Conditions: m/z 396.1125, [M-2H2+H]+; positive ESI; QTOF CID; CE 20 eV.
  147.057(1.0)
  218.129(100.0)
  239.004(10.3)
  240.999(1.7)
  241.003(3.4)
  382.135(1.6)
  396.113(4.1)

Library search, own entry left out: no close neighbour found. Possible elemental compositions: C13H24Cl2FN7O2 (+3.2 ppm), C21H22ClN3O3 (+3.9 ppm), C17H20F3N5OS (+6.2 ppm), C11H22FN7O6S (+7.2 ppm), C15H25Cl2F2N5O (-9.8 ppm); 134 CHNOPSFCl formulas within 10 ppm. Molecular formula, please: C21H22ClN3O3. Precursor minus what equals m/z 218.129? C9H3ClO2. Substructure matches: amide, methoxy, benzene ring, pyrimidine, aryl chloride. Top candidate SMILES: COc1ccc(Cl)cc1CC(=O)N(Cc1nc2ccccc2c(=O)[nH]1)C(C)C. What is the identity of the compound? 2-(5-chloro-2-methoxyphenyl)-N-[(4-oxo-3,4-dihydroquinazolin-2-yl)methyl]-N-(propan-2-yl)acetamide.
